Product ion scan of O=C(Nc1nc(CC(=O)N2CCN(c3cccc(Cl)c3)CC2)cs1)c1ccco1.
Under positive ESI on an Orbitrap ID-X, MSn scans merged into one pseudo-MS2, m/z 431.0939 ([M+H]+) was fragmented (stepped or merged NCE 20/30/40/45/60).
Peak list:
44.0494: 14 [C2H6N+]; 91.0541: 11; 95.0126: 92 [C5H3O2+]; 95.9901: 6 [C4H2NS+]; 118.0650: 31 [C8H8N+];
119.0728: 22 [C8H9N+]; 148.0390: 3; 154.0416: 48 [C8H9ClN+]; 180.0112: 10; 197.0838: 100 [C10H14ClN2+];
207.0222: 31 [C9H7N2O2S+]; 217.0067: 19 [C10H5N2O2S+]; 223.0633: 6 [C11H12ClN2O+]; 235.0172: 59 [C10H7N2O3S+]; 278.0595: 5 [C12H12N3O3S+];
431.0935: 54 [C20H20ClN4O3S+]
